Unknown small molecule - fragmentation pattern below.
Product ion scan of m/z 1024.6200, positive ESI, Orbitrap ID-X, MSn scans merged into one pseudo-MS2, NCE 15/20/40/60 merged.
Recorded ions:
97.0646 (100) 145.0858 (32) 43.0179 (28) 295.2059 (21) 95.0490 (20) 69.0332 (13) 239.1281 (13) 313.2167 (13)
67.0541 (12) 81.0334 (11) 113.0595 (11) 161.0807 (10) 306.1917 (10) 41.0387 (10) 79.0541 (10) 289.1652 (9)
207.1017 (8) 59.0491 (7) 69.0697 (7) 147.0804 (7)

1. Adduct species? [M+NH4]+
2. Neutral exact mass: 1006.5865
3. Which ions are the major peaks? 145.0858 C7H13O3+, 97.0646 C6H9O+, 95.0490 C6H7O+, 69.0332 C4H5O+, 43.0179 C2H3O+
4. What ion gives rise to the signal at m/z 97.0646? C6H9O+
5. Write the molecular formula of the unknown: C54H86O17
6. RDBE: 12
7. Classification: Steroidal glycosides
8. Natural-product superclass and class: Terpenoids / Steroids / Pregnane steroids
9. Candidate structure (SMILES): CC=C(C)C(=O)OC1CC2C(CC=C3CC(OC4CC(OC)C(OC5CC(OC)C(OC6CC(OC)C(OC7CC(OC)C(O)C(C)O7)C(C)O6)C(C)O5)C(C)O4)CCC32C)C2(O)CCC(C(C)=O)C12C
